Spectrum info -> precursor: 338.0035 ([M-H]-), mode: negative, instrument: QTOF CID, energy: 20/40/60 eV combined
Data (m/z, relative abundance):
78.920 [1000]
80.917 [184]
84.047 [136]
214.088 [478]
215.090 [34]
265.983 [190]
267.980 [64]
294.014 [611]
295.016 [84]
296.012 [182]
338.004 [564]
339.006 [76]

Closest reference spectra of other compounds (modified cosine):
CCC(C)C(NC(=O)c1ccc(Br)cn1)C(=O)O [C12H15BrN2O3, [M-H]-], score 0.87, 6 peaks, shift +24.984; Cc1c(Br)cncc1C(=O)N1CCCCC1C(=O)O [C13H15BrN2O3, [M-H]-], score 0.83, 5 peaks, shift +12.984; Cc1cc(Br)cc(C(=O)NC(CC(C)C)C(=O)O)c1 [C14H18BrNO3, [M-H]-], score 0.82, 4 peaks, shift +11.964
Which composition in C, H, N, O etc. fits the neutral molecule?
C14H14BrNO4
Substructure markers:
78.920 = bromide
Annotation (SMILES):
O=C(O)C1(C(=O)NC2CCOc3c(Br)cccc32)CC1
